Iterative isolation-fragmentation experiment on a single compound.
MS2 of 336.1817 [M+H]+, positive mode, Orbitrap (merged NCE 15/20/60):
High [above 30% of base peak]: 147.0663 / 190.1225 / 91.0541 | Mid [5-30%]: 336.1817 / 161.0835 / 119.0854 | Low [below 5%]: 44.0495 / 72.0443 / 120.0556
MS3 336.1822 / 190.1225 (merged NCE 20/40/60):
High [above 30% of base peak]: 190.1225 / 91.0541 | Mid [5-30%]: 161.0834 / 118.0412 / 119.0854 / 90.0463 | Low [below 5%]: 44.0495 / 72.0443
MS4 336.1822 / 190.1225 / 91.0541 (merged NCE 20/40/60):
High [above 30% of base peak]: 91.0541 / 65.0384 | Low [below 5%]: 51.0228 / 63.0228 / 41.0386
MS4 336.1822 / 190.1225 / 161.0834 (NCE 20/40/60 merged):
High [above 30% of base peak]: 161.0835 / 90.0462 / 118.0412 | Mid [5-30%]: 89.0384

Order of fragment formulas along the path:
C19H22N5O+, minus C7H6N4 gives C12H16NO+, minus C5H9NO gives C7H7+
C19H22N5O+, minus C7H6N4 gives C12H16NO+, minus C2H5 gives C10H11NO+
Identify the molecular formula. C19H21N5O. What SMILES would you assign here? CCC(C(=O)NCCn1ccnc1-c1ncccn1)c1ccccc1.
